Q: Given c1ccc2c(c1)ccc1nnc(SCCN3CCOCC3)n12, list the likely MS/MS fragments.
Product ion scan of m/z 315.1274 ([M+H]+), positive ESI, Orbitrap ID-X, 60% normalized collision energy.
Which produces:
114.091 [100] | 70.065 [23] | 84.080 [9] | 42.034 [5] | 228.059 [4] | 86.096 [3]
